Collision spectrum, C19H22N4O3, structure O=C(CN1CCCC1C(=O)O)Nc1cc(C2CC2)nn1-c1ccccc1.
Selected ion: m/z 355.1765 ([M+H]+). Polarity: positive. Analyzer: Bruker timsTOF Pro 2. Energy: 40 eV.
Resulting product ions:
large (> 30 %): 100.077 [C5H10NO+]; 128.071 [C6H10NO2+]; 200.119 [C12H14N3+]. medium (5–30 %): 226.098 [C13H12N3O+]. small (≤ 5 %): 70.066 [C4H8N+]; 106.066; 133.077; 212.120 [C13H14N3+].
Ion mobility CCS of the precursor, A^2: 184.4
